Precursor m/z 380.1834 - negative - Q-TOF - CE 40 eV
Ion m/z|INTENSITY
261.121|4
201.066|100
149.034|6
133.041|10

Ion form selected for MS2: [M+HCOO]-
Possible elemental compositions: C17H31ClFNS (+0.7 ppm), C18H21N7 (-1.9 ppm), C17H25N3O4 (+2.1 ppm), C12H23F2N7O2 (-8.7 ppm); 27 CHNOPSFCl formulas within 10 ppm
Predicted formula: C17H25N3O4
Which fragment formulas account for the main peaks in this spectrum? 201.066 C11H9N2O2-; 149.034 C7H5N2O2-; 133.041 C7H5N2O-
What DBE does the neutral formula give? 7
Which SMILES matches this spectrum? CNC(=O)CC1(O)CCCN(C(=O)c2cccnc2OC(C)C)C1
